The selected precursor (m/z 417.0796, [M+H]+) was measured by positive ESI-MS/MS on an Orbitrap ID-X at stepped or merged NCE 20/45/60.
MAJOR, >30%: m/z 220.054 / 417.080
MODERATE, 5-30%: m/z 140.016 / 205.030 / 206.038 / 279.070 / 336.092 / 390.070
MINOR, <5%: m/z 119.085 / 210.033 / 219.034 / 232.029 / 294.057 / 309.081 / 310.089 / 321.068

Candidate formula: C17H16N6O3S2. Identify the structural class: Organonitrogen compounds / Amines. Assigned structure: CN1C(=O)c2sccc2N(C)c2nc(Nc3ccc(S(N)(=O)=O)cc3)ncc21. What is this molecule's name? XMU-MP-1.
